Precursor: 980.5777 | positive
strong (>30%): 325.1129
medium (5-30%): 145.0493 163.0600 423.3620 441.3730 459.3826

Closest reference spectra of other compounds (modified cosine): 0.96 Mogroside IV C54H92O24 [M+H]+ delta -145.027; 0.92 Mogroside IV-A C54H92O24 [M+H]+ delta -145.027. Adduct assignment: [M+NH4]+. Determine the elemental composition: C48H82O19. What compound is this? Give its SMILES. CC(CCC(OC1OC(COC2OC(CO)C(O)C(O)C2O)C(O)C(O)C1OC1OC(CO)C(O)C(O)C1O)C(C)(C)O)C1CCC2(C)C3CC=C4C(CCC(O)C4(C)C)C3(C)C(O)CC12C. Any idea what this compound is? Mogroside III A1. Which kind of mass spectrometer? Orbitrap ID-X. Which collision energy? 15% (normalized).
